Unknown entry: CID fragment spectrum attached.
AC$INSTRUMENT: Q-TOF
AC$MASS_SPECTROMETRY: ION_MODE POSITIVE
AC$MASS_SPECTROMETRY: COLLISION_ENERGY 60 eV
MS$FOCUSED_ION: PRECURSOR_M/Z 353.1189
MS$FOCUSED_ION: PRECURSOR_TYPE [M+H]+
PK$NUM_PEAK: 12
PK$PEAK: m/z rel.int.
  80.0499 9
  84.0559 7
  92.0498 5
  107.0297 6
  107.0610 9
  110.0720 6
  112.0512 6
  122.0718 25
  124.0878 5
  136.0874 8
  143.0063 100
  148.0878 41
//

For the [M+H]+ case the neutral comes to 353.1189 - 1.0073 = 352.1116 Da.
Formula: C16H18ClFN4O2, +4.0 ppm, RDBE 9 (one of 101 candidates at 10 ppm).
So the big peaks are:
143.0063 C7H5ClF+, loss of C9H14N4O2
136.0874 C7H10N3+, loss of C9H9ClFNO2
122.0718 C6H8N3+, loss of C10H11ClFNO2
107.0297 C7H4F+, loss of C9H15ClN4O2
92.0498 C6H6N+, loss of C10H13ClFN3O2
84.0559 C3H6N3+, loss of C13H13ClFNO2
80.0499 C5H6N+, loss of C11H13ClFN3O2
ID: c1(Cl)cc(F)ccc1CC(=O)NCC1CCC(c2nc(C)n[nH]2)O1  FORMULA: C16H18ClFN4O2
